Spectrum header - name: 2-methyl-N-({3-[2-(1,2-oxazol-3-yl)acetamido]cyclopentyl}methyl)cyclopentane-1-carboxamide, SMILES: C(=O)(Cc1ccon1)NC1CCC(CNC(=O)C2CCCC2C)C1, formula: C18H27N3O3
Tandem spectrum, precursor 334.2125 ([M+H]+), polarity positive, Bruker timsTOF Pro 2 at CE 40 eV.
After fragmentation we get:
83.086 : 100 / 81.070 : 33 / 110.024 : 27 / 98.097 : 23 / 127.051 : 20
109.040 : 14 / 111.081 : 14 / 207.113 : 13
Collision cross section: 182.8
